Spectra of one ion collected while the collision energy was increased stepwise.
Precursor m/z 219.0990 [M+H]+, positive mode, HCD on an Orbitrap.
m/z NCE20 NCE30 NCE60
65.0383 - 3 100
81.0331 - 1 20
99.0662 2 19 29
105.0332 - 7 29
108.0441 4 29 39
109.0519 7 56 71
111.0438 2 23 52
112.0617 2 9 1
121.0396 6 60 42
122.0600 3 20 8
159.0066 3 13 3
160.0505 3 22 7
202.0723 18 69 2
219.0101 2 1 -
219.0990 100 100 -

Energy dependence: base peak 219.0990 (C9H11N6O+) at low CE -> 65.0383 (C5H5+) at high CE.
Question: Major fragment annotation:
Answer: 202.0723 C9H8N5O+; 121.0396 C6H5N2O+; 99.0662 C3H7N4+; 65.0383 C5H5+
Question: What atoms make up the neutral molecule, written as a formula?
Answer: C9H10N6O
Question: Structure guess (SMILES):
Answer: Nc1n[nH]c(N)c1N=Nc1ccc(O)cc1
